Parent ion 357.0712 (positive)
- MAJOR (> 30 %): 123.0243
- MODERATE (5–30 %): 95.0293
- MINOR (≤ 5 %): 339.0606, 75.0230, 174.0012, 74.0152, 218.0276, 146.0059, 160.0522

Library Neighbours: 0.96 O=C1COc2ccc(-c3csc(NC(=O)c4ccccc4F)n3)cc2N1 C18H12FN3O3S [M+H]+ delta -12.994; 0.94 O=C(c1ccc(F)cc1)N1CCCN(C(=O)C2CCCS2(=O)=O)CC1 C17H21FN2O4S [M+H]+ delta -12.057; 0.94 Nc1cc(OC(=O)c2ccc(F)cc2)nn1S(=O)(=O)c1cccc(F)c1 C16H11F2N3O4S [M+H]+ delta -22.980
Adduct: [M+H]+
Candidate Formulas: C16H7F3N6O (+1.6 ppm), C18H13FN2O3S (+2.3 ppm), C14H22Cl2O4S (+6.6 ppm), C11H10F2N8O2S (+6.7 ppm), C10H20F3O6PS (-8.7 ppm); 146 CHNOPSFCl formulas within 10 ppm
Formula: C18H13FN2O3S
Precursor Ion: C18H14FN2O3S+
Smiles: O=C(Nc1nc(-c2ccc3c(c2)OCCO3)cs1)c1ccc(F)cc1
Name: N-[4-(2,3-dihydro-1,4-benzodioxin-6-yl)-1,3-thiazol-2-yl]-4-fluorobenzamide
Instrument: Bruker timsTOF Pro 2
Collision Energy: 40 eV
Ccs: 184.5
